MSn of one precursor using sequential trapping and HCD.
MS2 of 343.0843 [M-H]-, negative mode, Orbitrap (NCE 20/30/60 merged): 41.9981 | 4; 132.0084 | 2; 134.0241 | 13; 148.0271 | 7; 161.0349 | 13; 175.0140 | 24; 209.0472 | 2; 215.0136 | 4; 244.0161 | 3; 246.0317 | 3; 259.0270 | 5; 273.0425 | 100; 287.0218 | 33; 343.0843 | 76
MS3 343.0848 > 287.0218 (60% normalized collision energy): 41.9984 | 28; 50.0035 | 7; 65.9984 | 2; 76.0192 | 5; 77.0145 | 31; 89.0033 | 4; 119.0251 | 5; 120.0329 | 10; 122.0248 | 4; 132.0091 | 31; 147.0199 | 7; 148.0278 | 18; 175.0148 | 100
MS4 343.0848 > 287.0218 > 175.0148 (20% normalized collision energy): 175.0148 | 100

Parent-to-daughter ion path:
C18H16ClN2O3- -(C4H8)-> C14H8ClN2O3- -(C6H5Cl)-> C8H3N2O3-
{"formula": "C18H17ClN2O3", "smiles": "CC1(C)COc2cc(NC(=O)c3cccc(Cl)c3)ccc2NC1=O"}
